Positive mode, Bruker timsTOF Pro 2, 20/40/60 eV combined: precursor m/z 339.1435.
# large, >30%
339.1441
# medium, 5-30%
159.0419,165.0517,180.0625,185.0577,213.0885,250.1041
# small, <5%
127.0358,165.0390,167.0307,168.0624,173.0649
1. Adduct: [M+H]+
2. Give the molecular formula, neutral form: C16H17F3N4O
3. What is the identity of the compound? 1-methyl-5-{3-methyl-2-[4-(trifluoromethyl)phenyl]pyrrolidine-1-carbonyl}-1H-1,2,3-triazole
4. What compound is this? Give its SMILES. CC1CCN(C(=O)c2cnnn2C)C1c1ccc(C(F)(F)F)cc1
